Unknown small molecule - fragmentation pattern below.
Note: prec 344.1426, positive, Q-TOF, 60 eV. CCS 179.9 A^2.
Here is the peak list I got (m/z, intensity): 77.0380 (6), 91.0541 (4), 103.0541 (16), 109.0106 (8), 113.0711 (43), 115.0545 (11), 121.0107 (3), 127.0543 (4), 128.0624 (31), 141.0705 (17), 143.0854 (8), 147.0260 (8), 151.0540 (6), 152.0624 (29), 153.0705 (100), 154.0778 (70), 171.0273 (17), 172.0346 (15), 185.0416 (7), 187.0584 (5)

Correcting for [M+H]+, the parent compound comes out at 344.1426 - 1.0073 = 343.1353 Da.
Mass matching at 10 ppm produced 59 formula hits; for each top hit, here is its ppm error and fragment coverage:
C18H21N3O2S -0.4 ppm, 100%
C9H23FN7O2PS -0.7 ppm, 84%
C11H18FN9OS +4.1 ppm, 100%
C13H16F3N7O -4.4 ppm, 85%
C18H18FN3O3 +6.1 ppm, 87%
Tied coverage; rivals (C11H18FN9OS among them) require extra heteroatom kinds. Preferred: C18H21N3O2S, -0.4 ppm, RDBE 10.
Fragment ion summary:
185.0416 C12H9S+, loss of C6H13N3O2
113.0711 C5H9N2O+, loss of C13H13NOS
109.0106 C6H5S+, loss of C12H17N3O2
103.0541 C8H7+, loss of C10H15N3O2S
77.0380 C6H5+, loss of C12H17N3O2S; phenyl
Assign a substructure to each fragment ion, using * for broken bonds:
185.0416 *C(Cc1ccccc1)c1cccs1
113.0711 *CN1CCCNC1=O
109.0106 *CC(*)c1cccs1
103.0541 *C(*)Cc1ccccc1
ID: O=C(CN1CCCNC1=O)NC(Cc1ccccc1)c1cccs1  FORMULA: C18H21N3O2S
